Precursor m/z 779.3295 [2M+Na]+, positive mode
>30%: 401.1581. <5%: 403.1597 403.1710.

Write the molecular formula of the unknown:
C21H22N4O3
Instrument:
Bruker timsTOF Pro 2
Collision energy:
40 eV
Collision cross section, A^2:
271.4
